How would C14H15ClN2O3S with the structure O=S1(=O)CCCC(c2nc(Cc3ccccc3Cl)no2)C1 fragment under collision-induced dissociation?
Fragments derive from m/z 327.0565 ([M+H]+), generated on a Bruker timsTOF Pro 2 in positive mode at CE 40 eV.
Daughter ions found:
m/z|相対強度|帰属
89.040|0.032|C7H5+
94.042|0.026|
95.049|0.022|
97.011|0.030|
125.016|1.000|C7H6Cl+
132.069|0.143|C8H8N2+
133.033|0.029|C5H9O2S+
167.038|0.075|C8H8ClN2+
CCS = 166.9
